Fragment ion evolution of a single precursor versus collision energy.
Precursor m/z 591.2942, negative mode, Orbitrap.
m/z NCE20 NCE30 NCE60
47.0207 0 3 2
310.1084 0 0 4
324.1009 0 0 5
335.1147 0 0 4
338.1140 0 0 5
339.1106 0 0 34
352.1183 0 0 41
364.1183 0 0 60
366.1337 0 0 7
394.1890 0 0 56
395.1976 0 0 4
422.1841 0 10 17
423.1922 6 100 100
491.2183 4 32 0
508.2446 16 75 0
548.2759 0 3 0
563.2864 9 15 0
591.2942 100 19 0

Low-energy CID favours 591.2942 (C32H35N10O2-), whereas high-energy CID favours 423.1922 (C25H23N6O-).
1. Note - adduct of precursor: [M-H]-
2. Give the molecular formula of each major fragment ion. 508.2446 C29H30N7O2-; 491.2183 C29H27N6O2-; 423.1922 C25H23N6O-
3. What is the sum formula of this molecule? C32H36N10O2
4. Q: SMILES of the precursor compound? C1CN(C)CCN1c1ccc2nc(-c3ccc4nc(-c5cccc(OCCCC(=O)NCCCN=[N+]=[N-])c5)[nH]c4c3)[nH]c2c1
5. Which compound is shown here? Targapremir-210
